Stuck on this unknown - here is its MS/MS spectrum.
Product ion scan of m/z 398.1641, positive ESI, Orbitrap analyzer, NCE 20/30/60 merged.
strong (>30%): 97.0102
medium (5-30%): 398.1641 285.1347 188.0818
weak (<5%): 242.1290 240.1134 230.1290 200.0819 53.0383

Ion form [M+H]+; neutral M computed as 398.1641 - 1.0073 = 397.1568.
Of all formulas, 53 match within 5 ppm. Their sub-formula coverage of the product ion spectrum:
C20H23N5O2S -1.1 ppm, 100%
C15H24ClN9S +1.1 ppm, 100%
C17H21F2N5O4 +1.7 ppm, 100%
C14H29Cl2N7S -3.5 ppm, 100%
Fragment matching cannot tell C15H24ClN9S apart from C20H23N5O2S; the correct formula is C20H23N5O2S (-1.1 ppm, RDBE 12).
Fragment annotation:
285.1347 C15H17N4O2+, loss of C5H7NS
200.0819 C11H10N3O+, loss of C9H14N2OS
188.0818 C10H10N3O+, loss of C10H14N2OS
97.0102 C5H5S+, loss of C15H19N5O2
Verdict: Cn1nc(C2CCCN(C(=O)NCc3cccs3)C2)n(-c2ccccc2)c1=O (formula C20H23N5O2S).
